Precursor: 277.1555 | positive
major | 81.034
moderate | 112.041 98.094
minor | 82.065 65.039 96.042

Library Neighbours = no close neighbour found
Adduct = [M+H]+
Formula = C15H20N2O3
Fragments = 112.041 C5H6NO2+, 82.065 C5H8N+, 81.034 C5H5O+, 65.039 C5H5+
Name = N-cyclopentyl-1-[(furan-2-yl)methyl]-5-oxopyrrolidine-3-carboxamide
Smiles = c1(CN2CC(C(=O)NC3CCCC3)CC2=O)ccco1
Instrument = Bruker timsTOF Pro 2
Collision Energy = 60 eV
Ccs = 168.9
